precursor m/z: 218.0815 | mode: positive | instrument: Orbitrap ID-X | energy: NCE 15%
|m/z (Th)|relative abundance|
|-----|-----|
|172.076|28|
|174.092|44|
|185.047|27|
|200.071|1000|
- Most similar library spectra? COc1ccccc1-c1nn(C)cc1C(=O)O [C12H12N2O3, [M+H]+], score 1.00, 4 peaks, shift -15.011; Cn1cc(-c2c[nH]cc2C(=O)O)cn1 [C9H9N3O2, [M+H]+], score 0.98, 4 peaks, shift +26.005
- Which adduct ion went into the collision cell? [M+H]+
- Calculate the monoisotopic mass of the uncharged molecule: 217.0739
- Neutral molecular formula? C12H11NO3
- rdbe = 8
- Proposed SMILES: COc1ccccc1-c1c[nH]cc1C(=O)O
